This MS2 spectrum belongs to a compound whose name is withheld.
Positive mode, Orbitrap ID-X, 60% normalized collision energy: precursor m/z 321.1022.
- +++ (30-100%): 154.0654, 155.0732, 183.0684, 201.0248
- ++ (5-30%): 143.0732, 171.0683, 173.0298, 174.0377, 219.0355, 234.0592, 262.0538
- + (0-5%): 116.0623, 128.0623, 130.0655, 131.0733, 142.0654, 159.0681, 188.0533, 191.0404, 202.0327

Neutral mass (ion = [M+H]+): 321.1022 - 1.0073 = 320.0949 Da.
Of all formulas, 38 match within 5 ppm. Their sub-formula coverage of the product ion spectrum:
C12H10F2N8O +1.1 ppm, 77%
C11H17FN4O4S -1.7 ppm, 83%
C14H16N4O3S +1.9 ppm, 100%
C9H11F3N8O2 -2.4 ppm, 77%
C19H13FN2O2 -3.7 ppm, 77%
The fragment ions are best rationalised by C14H16N4O3S (delta +1.9 ppm, RDBE 9).
Reading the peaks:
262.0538 C13H12NO3S+, loss of CH5N3
234.0592 C12H12NO2S+, loss of C2H5N3O
219.0355 C11H9NO2S+, loss of C3H8N3O
201.0248 C11H7NOS+, loss of C3H10N3O2
174.0377 C10H8NS+, loss of C4H9N3O3
173.0298 C10H7NS+, loss of C4H10N3O3
154.0654 C11H8N+, loss of C3H9N3O3S
Likely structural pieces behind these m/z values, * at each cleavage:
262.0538 *C(=O)c1cc(S(C)(=O)=O)c(-n2cccc2)cc1C
234.0592 *c1cc(S(C)(=O)=O)c(-n2cccc2)cc1C
154.0654 *c1cc(*)c(-n2cccc2)cc1C
Which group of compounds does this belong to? Pyrroles / Substituted pyrroles
This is Eniporide (C14H16N4O3S): Cc1cc(-n2cccc2)c(S(C)(=O)=O)cc1C(=O)N=C(N)N
